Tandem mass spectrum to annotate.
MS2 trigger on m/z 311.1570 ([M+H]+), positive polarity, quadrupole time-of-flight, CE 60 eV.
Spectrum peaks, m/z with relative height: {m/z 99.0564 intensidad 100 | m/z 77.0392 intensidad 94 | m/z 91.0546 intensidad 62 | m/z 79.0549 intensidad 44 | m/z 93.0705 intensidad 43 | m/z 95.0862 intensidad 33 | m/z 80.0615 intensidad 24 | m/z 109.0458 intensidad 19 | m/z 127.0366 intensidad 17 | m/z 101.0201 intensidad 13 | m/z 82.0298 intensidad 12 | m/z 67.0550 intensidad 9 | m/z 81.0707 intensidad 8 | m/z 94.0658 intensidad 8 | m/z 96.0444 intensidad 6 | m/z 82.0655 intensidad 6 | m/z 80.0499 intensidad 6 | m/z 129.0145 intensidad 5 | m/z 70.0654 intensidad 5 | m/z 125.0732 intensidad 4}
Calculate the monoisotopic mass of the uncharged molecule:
310.1493
Proposed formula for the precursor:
C16H21F2N2O2+
Major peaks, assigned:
99.0564 C4H7N2O+, 95.0862 C7H11+, 91.0546 C7H7+
Fragment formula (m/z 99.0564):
C4H7N2O+
Single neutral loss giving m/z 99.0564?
C12H14F2O
What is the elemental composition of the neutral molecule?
C16H20F2N2O2
RDB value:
7
Detected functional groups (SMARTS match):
urea, benzene ring, aryl fluoride
Proposed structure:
O=C(NCCOc1ccc(F)cc1F)N1CC(CC2CC2)C1
Chemical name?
3-(cyclopropylmethyl)-N-[2-(2,4-difluorophenoxy)ethyl]azetidine-1-carboxamide
